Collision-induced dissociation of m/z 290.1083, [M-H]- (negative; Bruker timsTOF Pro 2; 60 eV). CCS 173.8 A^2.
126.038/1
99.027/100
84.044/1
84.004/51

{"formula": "C13H17N5OS", "smiles": "CC(C)c1ncsc1C(=O)Nc1nnc2n1CCCC2", "name": "4-(propan-2-yl)-N-{5H,6H,7H,8H-[1,2,4]triazolo[4,3-a]pyridin-3-yl}-1,3-thiazole-5-carboxamide"}
